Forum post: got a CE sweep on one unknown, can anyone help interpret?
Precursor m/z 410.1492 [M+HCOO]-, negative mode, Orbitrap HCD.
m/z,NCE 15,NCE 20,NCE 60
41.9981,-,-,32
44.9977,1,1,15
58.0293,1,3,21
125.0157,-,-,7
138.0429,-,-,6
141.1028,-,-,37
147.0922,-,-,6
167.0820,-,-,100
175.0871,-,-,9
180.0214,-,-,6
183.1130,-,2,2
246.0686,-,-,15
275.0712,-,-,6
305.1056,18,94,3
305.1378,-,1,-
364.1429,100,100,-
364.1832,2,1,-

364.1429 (C18H23ClN3O3-) is most intense at low collision energy but is overtaken by 167.0820 (C8H11N2O2-) at high collision energy.
formula: C18H24ClN3O3
name: 1-[3-(4-chlorophenyl)-3-acetamidopropanamido]-N-methylcyclopentane-1-carboxamide
smiles: CNC(=O)C1(NC(=O)CC(NC(C)=O)c2ccc(Cl)cc2)CCCC1
